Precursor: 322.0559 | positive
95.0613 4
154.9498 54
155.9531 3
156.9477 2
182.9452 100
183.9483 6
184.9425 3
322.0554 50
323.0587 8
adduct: [M+H]+
formula: C14H16BrN3O
groups: amide, benzene ring, pyrazole, aryl bromide
smiles: Cn1cc(CCCNC(=O)c2cccc(Br)c2)cn1
name: 3-bromo-N-[3-(1-methyl-1H-pyrazol-4-yl)propyl]benzamide
instrument: Bruker timsTOF Pro 2
collision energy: stepped 20/40/60 eV
ccs: 172.9
